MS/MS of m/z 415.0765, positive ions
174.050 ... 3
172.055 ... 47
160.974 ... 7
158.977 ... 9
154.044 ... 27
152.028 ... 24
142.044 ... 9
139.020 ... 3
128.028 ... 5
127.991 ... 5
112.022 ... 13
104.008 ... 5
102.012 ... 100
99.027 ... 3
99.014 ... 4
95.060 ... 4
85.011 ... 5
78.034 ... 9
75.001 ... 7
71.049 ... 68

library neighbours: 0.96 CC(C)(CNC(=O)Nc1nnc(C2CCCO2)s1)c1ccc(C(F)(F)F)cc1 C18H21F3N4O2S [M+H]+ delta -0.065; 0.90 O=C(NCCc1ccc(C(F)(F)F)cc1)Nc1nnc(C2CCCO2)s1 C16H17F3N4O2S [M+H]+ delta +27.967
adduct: [M+H]+
candidate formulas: C17H20Cl2N4O2S (+2.0 ppm), C15H25Cl2N2O3PS (-2.0 ppm), C10H22ClF2N4O5PS (-3.1 ppm), C10H17Cl2FN10OS (+5.7 ppm), C18H15ClN6O2S (+6.4 ppm); 284 CHNOPSFCl formulas within 10 ppm
formula: C17H20Cl2N4O2S
fragments: 154.044 C6H8N3S+; 152.028 C6H6N3S+; 142.044 C5H8N3S+; 102.012 C2H4N3S+; 71.049 C4H7O+
smiles: CC(C)(CNC(=O)Nc1nnc(C2CCCO2)s1)c1ccc(Cl)c(Cl)c1
instrument: Bruker timsTOF Pro 2
collision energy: 60 eV
ccs: 186.6
